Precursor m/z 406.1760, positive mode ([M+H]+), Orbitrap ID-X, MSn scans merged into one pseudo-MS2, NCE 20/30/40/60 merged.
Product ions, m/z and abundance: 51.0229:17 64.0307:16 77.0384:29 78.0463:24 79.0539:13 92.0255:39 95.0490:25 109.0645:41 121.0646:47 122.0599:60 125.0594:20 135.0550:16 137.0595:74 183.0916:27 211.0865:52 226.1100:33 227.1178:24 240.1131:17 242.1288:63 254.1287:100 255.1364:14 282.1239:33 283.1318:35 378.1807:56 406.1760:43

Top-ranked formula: C23H23N3O4. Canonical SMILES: c1cc(OCC(=O)Nc2c(C#N)c(C)c(C)n2-c2ccc(OC)cc2)ccc1OC.
